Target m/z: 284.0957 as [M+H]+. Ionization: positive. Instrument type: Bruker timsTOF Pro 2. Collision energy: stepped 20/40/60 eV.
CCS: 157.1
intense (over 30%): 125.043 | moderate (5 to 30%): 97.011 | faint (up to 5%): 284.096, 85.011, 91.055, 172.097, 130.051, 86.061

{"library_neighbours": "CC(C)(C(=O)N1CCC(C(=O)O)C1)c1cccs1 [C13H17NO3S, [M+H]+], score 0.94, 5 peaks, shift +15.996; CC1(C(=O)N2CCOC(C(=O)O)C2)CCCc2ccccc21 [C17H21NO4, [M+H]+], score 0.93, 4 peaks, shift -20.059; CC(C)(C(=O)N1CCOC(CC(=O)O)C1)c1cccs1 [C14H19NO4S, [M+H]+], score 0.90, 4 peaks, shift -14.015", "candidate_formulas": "C13H17NO4S (+2.1 ppm), C16H14ClN3 (+2.8 ppm), C8H12F3N5O3 (-2.8 ppm), C9H17NO9 (-6.7 ppm); 27 CHNOPSFCl formulas within 10 ppm", "formula": "C13H17NO4S", "smiles": "CC(C)(C(=O)N1CCOC(C(=O)O)C1)c1cccs1", "name": "4-[2-methyl-2-(thiophen-2-yl)propanoyl]morpholine-2-carboxylic acid"}
